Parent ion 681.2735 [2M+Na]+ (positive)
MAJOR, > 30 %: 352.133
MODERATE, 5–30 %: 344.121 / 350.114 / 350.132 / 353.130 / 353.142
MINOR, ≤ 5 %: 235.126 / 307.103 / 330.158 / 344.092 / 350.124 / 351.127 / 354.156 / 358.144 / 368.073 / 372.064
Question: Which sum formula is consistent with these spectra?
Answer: C19H20FNO3
Question: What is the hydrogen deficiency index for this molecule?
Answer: 10
Question: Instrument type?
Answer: Bruker timsTOF Pro 2
Question: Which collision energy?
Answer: 40 eV
Question: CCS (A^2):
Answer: 248.6
